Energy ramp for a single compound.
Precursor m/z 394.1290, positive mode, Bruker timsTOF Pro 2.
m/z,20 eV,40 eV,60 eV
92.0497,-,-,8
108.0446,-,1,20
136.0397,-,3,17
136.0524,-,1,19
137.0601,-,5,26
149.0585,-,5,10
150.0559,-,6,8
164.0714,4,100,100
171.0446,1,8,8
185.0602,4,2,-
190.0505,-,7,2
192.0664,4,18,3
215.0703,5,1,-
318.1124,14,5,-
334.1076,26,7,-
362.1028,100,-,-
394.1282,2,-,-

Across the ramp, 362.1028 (C21H16NO5+) is the base peak at the low end and 164.0714 (C9H10NO2+) at the high end.
Which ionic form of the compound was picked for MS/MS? [M+H]+. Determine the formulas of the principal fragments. 362.1028 C21H16NO5+, 334.1076 C20H16NO4+, 318.1124 C20H16NO3+, 192.0664 C10H10NO3+, 164.0714 C9H10NO2+, 137.0601 C8H9O2+, 136.0524 C8H8O2+, 136.0397 C7H6NO2+. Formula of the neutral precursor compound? C22H19NO6. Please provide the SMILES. COC(=O)c1ccc2ccccc2c1OCC(=O)Nc1ccc2c(c1)OCCO2.
